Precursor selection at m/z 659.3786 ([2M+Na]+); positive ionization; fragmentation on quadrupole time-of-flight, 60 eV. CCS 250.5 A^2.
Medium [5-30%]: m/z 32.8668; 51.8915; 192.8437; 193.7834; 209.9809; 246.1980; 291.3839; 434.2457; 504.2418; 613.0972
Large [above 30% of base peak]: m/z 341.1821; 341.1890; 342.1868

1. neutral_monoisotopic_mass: 318.1943
2. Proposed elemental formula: C18H26N2O3
3. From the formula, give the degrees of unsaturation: 7
